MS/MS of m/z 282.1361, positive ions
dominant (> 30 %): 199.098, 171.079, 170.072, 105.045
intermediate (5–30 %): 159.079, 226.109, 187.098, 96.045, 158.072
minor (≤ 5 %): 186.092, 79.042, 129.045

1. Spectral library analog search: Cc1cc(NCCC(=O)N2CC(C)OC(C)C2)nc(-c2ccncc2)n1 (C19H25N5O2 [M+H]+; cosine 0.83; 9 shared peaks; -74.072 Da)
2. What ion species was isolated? [M+H]+
3. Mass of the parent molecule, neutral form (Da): 281.1277
4. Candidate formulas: C14H20ClN3O (-2.4 ppm), C9H17F2N5O3 (-4.0 ppm), C15H15N5O (+4.1 ppm), C7H16F5N5O (+4.7 ppm), C15H23NS2 (+5.8 ppm); 19 CHNOPSFCl formulas within 10 ppm
5. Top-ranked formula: C15H15N5O
6. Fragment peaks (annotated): 226.109 C12H12N5+; 199.098 C11H11N4+; 187.098 C10H11N4+; 170.072 C10H8N3+; 158.072 C9H8N3+; 105.045 C6H5N2+; 96.045 C5H6NO+; 79.042 C5H5N+
7. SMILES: Cc1cc(NCc2cc(C)on2)nc(-c2ccncc2)n1
8. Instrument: Bruker timsTOF Pro 2
9. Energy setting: 40 eV
